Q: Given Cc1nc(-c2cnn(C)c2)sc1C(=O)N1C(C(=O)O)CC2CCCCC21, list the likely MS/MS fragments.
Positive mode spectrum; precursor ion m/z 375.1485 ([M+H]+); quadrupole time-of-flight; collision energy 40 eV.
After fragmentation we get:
206.039 100 C9H8N3OS+
331.160 71 C17H23N4OS+
375.150 68 C18H23N4O3S+
125.018 47
224.050 42
180.060 30 C8H10N3S+
178.044 27 C8H8N3S+
347.155 21 C17H23N4O2S+
208.054 13 C9H10N3OS+
329.144 12 C17H21N4OS+
124.113 12 C8H14N+
235.066 9 C10H11N4OS+
223.065 5 C9H11N4OS+
108.057 4
190.124 4
139.033 4
170.118 3 C9H16NO2+
126.129 3 C8H16N+
150.092 3 C9H12NO+
279.055 2 C11H11N4O3S+
